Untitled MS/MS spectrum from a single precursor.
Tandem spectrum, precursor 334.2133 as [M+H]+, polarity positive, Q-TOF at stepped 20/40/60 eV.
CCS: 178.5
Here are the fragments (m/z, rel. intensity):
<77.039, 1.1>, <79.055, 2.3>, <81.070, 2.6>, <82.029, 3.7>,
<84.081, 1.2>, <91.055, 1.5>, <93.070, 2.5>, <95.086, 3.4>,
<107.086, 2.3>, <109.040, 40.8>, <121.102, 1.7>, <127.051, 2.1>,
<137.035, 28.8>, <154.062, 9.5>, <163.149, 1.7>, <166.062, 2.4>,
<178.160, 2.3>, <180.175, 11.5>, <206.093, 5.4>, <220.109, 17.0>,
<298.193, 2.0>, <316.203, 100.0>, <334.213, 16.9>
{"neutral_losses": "H2O (water) to 316.203", "formula": "C18H27N3O3", "smiles": "COc1cnc(C(=O)N2CCCCC2C2CC(C)CCC2O)nc1"}
